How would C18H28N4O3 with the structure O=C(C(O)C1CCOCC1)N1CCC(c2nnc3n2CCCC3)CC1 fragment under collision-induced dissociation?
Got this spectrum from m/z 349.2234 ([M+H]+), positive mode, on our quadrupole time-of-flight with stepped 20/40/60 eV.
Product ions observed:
124.087 14
190.134 11
205.145 5
207.161 78
208.151 11
233.141 8
235.156 11
349.225 100
CCS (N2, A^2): 183.0
